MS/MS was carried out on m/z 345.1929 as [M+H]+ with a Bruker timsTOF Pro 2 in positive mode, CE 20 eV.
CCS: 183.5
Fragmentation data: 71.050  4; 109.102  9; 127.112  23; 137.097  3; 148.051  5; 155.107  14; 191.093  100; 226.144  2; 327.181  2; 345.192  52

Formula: C18H24N4O3
Groups: amide, pyridine
Smiles: CC(C)C1OCCCC1C(=O)N(C)Cc1nc(-c2cccnc2)no1
